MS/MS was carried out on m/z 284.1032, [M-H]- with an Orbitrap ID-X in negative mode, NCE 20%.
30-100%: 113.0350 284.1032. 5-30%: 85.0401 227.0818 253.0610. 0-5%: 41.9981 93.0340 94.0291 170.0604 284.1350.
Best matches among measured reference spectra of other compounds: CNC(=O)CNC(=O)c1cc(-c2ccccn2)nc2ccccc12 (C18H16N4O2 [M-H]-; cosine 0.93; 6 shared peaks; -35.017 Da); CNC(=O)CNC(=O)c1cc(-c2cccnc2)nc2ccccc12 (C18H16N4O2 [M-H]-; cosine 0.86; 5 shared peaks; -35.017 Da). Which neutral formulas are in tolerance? C15H15N3O3 (-3.0 ppm), C15H18ClF2N (+3.1 ppm), C8H20FN5OS2 (+4.0 ppm); 13 CHNOPSFCl formulas within 5 ppm. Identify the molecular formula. C15H15N3O3. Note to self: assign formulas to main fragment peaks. 253.0610 C14H9N2O3-, 227.0818 C13H11N2O2-, 113.0350 C4H5N2O2-, 93.0340 C6H5O-, 85.0401 C3H5N2O-. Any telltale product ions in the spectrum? 41.9981 = cyanate. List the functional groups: amide; benzene ring; pyridine. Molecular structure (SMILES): c1ccccc1Oc1cc(C(=O)NCC(=O)NC)ccn1.
